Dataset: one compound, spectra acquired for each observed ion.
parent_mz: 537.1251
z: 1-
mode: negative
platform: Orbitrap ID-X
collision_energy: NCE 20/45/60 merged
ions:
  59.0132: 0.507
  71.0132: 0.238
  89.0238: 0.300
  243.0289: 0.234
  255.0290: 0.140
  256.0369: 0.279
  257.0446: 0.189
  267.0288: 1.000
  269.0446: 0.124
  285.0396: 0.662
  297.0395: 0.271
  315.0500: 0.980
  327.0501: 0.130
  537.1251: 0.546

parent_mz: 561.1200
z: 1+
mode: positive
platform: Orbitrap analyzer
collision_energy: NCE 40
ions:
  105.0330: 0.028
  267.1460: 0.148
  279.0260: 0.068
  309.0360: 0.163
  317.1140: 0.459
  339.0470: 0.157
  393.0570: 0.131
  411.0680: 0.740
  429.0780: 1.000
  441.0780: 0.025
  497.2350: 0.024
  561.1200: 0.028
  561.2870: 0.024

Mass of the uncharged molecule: 538.1324 from 537.1251 as [M-H]-, 538.1308 from 561.1200 as [M+Na]+.
1. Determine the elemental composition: C24H26O14
2. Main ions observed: from the [M+Na]+ precursor, 429.0780 C19H18NaO10+, 411.0680 C19H16NaO9+, 393.0570 C19H14NaO8+, 339.0470 C16H12NaO7+, 309.0360 C15H10NaO6+
3. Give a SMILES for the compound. O=c1c2cc(O)ccc2oc2cc(O)c(C3OC(CO)C(O)C(O)C3OC3OCC(O)(CO)C3O)c(O)c12
4. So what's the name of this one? Sibiricaxanthone B
